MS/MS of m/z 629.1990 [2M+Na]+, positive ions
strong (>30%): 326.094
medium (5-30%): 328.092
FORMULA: C15H17N3O2S
INSTRUMENT: Bruker timsTOF Pro 2
COLLISION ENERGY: 20 eV
CCS: 254.1
